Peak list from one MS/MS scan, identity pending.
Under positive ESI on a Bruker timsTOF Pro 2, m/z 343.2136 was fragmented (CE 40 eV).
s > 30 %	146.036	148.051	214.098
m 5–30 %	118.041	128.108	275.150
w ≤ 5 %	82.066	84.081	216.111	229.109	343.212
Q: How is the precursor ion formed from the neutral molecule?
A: [M+H]+
Q: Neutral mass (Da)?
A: 342.2056
Q: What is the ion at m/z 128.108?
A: C7H14NO+
Q: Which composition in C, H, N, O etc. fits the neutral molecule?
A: C19H26N4O2
Q: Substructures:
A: amide, pyridine, piperidine, pyrazole
Q: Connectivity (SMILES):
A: CCOC1CCCN(C(=O)c2cnc3c(cnn3C3CCCC3)c2)C1
